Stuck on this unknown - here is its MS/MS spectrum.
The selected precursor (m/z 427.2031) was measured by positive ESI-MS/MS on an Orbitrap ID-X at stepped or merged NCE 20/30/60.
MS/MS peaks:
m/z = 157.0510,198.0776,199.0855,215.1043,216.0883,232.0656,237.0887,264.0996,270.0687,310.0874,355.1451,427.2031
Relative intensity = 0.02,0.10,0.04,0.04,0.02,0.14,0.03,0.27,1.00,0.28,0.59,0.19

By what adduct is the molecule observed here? [M+H]+
Composition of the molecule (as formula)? C20H26N8OS
What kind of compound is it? Organoheterocyclic compounds / Imidazopyrazines
What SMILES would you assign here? CCN(Cc1cc(Nc2nc(C)cn3c(-c4cn[nH]c4)cnc23)sn1)C(C)(C)CO
